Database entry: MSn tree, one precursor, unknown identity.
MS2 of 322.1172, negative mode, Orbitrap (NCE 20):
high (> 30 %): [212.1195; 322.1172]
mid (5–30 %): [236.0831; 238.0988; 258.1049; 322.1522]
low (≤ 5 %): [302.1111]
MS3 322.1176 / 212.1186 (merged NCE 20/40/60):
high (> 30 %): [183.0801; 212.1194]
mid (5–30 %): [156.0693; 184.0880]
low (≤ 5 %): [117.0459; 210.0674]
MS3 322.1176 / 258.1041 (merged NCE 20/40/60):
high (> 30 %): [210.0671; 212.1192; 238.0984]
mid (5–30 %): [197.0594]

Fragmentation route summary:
C16H15F3N3O-, minus C3HF3O gives C13H14N3-
C16H15F3N3O-, minus C2H2F2 gives C14H13FN3O-
Which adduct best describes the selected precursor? [M-H]-. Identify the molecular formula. C16H16F3N3O. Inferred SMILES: c1cc(NC(=O)CC(F)(F)F)cc(-c2cn3c(n2)CCCC3)c1.
